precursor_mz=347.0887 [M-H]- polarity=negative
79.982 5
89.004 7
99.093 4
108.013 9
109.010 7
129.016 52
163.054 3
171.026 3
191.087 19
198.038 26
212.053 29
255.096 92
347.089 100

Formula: C14H18F2N2O4S
Groups: amide, phenol, sulfonamide, benzene ring, piperazine, aryl fluoride
Smiles: CCS(=O)(=O)N1CCN(C(=O)c2cc(F)cc(F)c2O)C(C)C1
Instrument: Bruker timsTOF Pro 2
Collision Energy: stepped 20/40/60 eV
Ccs: 174.5
